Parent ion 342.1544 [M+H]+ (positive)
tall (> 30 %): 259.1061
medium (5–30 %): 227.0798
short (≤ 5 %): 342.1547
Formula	C15H18F3N5O
Smiles	COC1CC(c2nncn2C)N(Cc2ccc(C(F)(F)F)cn2)C1
Name	2-{[(2S,4R)-4-methoxy-2-(4-methyl-4H-1,2,4-triazol-3-yl)pyrrolidin-1-yl]methyl}-5-(trifluoromethyl)pyridine
Instrument	Bruker timsTOF Pro 2
Collision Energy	20 eV
Ccs	174.9
